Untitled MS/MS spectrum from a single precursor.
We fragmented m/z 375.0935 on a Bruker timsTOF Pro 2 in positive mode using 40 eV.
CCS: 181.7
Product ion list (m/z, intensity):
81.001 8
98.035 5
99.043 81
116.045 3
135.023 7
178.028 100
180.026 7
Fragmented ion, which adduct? [M+H]+. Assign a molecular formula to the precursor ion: C14H17F2N4O4S+. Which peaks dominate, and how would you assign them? 180.026 C9H4F2NO+, 98.035 C3H4N3O+, 81.001 CH5O2S+. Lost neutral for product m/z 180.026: C5H13N3O3S. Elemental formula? C14H16F2N4O4S. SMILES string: CC(CNC(=O)Nc1nc(CS(C)(=O)=O)no1)c1ccc(F)cc1F.
